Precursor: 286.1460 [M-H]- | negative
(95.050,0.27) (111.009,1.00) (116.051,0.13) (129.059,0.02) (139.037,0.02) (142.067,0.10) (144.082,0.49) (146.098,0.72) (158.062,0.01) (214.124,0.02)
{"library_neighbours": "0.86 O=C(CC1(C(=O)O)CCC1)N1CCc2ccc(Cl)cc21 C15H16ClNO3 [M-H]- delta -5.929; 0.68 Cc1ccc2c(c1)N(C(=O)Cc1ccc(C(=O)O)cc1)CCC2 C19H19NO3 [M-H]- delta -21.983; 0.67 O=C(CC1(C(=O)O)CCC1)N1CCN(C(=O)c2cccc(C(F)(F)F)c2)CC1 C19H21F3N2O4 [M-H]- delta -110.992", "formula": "C17H21NO3", "fragments": "146.098 C10H12N-, 144.082 C10H10N-, 142.067 C10H8N-, 116.051 C8H6N-, 111.009 C5H3O3-, 95.050 C6H7O-", "smiles": "O=C(CC1(C(=O)O)CCC1)N1CCCCc2ccccc21", "instrument": "Bruker timsTOF Pro 2", "collision_energy": "40 eV", "ccs": "170.8"}
